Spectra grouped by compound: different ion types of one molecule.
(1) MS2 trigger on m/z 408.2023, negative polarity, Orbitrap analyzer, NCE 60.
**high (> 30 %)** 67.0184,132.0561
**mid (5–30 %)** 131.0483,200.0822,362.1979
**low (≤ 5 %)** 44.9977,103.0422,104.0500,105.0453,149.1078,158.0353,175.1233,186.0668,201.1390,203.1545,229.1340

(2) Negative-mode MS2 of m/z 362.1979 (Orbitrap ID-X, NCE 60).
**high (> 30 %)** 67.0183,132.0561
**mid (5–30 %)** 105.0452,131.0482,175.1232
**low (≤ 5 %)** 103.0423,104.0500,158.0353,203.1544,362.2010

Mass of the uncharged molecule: 363.2041 from 408.2023 as [M+HCOO]-, 363.2052 from 362.1979 as [M-H]-.
Formula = C21H25N5O
Fragments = from the [M+HCOO]- precursor, 362.1979 C21H24N5O-, 200.0822 C11H10N3O-, 132.0561 C7H6N3-, 131.0483 C7H5N3-, 67.0184 C4H3O-
Smiles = O=C(Nc1ccc2[nH]ncc2c1)C1CCn2c(cnc2C2CCCCC2)C1
